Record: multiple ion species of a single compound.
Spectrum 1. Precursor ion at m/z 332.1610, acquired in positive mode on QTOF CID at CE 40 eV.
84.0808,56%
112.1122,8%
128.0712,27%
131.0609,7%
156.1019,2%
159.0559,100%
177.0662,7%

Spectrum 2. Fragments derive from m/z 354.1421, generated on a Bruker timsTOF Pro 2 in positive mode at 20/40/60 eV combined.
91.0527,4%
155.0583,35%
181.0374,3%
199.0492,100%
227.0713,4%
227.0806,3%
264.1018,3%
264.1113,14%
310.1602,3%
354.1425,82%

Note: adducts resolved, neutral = 331.1537 from 332.1610 as [M+H]+, 331.1529 from 354.1421 as [M+Na]+.
Which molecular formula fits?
C17H21N3O4
Peak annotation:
from the [M+Na]+ precursor, 264.1113 C14H15N3NaO+, 227.0806 C13H11N2O2+, 199.0492 C11H7N2O2+, 181.0374 C9H6N2NaO+, 155.0583 C8H8N2Na+
Inferred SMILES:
c1cc(C)cc2nc(C(=O)OC3CCN(C(=O)OCC)CC3)cn12
